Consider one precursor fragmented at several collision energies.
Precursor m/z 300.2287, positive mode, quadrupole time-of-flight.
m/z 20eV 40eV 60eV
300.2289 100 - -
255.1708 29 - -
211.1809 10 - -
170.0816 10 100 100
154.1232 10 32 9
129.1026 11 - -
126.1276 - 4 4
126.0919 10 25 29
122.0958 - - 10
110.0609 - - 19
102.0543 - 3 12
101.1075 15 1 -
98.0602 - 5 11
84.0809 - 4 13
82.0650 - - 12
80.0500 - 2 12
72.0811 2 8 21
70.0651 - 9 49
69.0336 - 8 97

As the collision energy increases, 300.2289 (C15H30N3O3+) gives way to 170.0816 (C8H12NO3+) as the dominant ion.
Question: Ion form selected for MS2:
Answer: [M+H]+
Question: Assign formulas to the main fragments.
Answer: 255.1708 C13H23N2O3+, 170.0816 C8H12NO3+, 154.1232 C9H16NO+, 129.1026 C6H13N2O+, 126.0919 C7H12NO+, 122.0958 C8H12N+, 110.0609 C6H8NO+, 102.0543 C4H8NO2+
Question: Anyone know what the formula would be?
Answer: C15H29N3O3
Question: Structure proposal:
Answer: CC(C)CN1CCC(C(=O)N(CCN(C)C)CC(=O)O)C1
